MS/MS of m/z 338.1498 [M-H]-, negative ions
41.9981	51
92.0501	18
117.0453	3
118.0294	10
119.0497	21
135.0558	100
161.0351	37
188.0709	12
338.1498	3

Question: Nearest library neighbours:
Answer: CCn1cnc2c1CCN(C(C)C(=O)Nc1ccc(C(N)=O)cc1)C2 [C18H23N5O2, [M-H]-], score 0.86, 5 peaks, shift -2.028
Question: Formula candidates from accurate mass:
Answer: C13H22N7O2P (-0.5 ppm), C19H24ClF2N (+1.6 ppm), C19H21N3O3 (-3.6 ppm); 25 CHNOPSFCl formulas within 5 ppm
Question: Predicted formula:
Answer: C19H21N3O3
Question: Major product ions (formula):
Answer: 161.0351 C8H5N2O2-, 135.0558 C7H7N2O-, 119.0497 C8H7O-, 92.0501 C6H6N-, 41.9981 CNO-
Question: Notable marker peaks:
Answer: 41.9981 = cyanate
Question: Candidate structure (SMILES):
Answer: COc1ccc(C2CCN(C(=O)Nc3ccc(C(N)=O)cc3)C2)cc1
Question: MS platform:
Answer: Orbitrap ID-X
Question: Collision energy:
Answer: NCE 45
